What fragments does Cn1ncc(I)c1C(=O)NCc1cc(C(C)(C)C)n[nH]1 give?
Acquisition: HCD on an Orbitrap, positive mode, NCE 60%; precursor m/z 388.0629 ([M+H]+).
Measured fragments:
mz,intensity,formula
80.036,3,C4H4N2+
110.096,2,
122.083,27,C7H10N2+
137.107,100,C8H13N2+
155.117,12,
234.936,13,C5H4IN2O+
